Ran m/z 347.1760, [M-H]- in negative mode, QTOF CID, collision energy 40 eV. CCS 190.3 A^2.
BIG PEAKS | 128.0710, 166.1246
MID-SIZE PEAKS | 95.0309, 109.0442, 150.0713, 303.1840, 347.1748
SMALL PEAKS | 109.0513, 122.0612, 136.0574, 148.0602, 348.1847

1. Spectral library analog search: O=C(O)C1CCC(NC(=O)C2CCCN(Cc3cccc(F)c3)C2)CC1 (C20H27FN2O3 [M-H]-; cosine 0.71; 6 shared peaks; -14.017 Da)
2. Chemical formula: C19H25FN2O3
3. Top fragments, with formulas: 150.0713 C9H9FN-; 128.0710 C6H10NO2-; 95.0309 C6H4F-
4. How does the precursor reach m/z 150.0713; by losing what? C10H15NO3
5. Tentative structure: O=C(O)C1CCN(C(=O)C2CCCN(Cc3cccc(F)c3)C2)CC1
